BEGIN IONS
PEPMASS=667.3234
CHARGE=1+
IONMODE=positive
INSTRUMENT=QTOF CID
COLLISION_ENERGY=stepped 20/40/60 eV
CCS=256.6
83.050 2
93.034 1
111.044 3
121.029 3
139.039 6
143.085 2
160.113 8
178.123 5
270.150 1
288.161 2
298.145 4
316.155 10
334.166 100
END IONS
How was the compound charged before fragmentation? [2M+H]+
exact_mass_neutral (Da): 333.1576
Elemental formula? C18H23NO5
Fragment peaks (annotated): 334.166 C18H24NO5+, 316.155 C18H22NO4+, 160.113 C11H14N+
Substructures: amide, alcohol, benzene ring, pyrrolidine
Putative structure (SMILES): O=C(C1=CC(O)C(O)C(O)C1)N1CCC(CO)(c2ccccc2)C1
What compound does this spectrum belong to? (1R,2S,3R)-5-[3-(hydroxymethyl)-3-phenylpyrrolidine-1-carbonyl]cyclohex-4-ene-1,2,3-triol
